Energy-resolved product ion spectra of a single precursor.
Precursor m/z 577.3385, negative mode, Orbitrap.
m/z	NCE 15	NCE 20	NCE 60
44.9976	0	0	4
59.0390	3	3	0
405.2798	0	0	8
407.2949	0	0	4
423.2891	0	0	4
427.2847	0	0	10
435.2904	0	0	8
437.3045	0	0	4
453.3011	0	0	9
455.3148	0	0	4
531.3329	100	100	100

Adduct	[M+HCOO]-
Fragments	531.3329 C31H47O7-, 427.2847 C27H39O4-
Formula	C31H48O7
Class	Prenol lipids
Name	Phytolaccagenin
Smiles	COC(=O)C1(C)CCC2(C(=O)O)CCC3(C)C(=CCC4C5(C)CC(O)C(O)C(C)(CO)C5CCC43C)C2C1
